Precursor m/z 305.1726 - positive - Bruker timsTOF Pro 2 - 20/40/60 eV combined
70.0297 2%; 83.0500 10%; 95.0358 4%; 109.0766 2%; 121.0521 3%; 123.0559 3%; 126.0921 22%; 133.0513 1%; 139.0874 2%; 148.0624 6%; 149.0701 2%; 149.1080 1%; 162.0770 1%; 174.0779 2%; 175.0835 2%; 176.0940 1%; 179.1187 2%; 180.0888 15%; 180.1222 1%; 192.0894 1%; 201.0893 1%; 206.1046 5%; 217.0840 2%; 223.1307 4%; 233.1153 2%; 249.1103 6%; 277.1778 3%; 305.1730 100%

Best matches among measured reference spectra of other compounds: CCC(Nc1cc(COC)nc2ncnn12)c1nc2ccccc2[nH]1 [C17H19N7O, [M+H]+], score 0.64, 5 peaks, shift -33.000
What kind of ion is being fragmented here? [M+H]+
Write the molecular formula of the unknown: C14H20N6O2
Which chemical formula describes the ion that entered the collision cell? C14H21N6O2+
Q: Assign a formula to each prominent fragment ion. 249.1103 C10H13N6O2+, 223.1307 C9H15N6O+, 206.1046 C9H12N5O+, 180.0888 C7H10N5O+, 148.0624 C6H6N5+, 126.0921 C7H12NO+, 121.0521 C5H5N4+, 83.0500 C5H7O+
Determine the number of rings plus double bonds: 8
SMILES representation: COCc1cc(N2CCNC(=O)C2C(C)C)n2ncnc2n1
